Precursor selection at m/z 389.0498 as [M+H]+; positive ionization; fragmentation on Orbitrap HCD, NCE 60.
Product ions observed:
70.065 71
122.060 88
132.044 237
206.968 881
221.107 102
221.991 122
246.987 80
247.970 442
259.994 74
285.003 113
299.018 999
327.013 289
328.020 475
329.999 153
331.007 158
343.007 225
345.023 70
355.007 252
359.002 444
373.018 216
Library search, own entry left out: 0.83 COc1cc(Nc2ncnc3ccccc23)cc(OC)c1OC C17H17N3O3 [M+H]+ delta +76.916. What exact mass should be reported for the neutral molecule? 388.0423. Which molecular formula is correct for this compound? C18H17BrN2O3. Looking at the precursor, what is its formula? C18H18BrN2O3+. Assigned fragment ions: 359.002 C16H12BrN2O3+, 328.020 C16H13BrN2O+, 327.013 C16H12BrN2O+, 299.018 C15H12BrN2+, 206.968 C9H6BrN+. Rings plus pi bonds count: 11. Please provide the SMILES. COc1cc(Nc2ccnc3ccc(Br)cc23)cc(OC)c1OC. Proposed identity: SGC-GAK-1.
